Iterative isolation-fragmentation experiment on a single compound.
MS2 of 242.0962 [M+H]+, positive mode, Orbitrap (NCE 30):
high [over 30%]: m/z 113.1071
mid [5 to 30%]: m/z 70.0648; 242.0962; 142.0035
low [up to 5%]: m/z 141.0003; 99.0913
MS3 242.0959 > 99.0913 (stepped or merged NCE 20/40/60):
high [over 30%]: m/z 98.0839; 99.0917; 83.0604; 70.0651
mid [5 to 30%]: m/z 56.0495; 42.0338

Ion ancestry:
C10H16N3O2S+ -(C5H5NO2S)-> C5H11N2+
State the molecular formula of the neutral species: C10H15N3O2S
Identify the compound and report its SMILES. CN1CCN(Cc2nc(C(=O)O)cs2)CC1
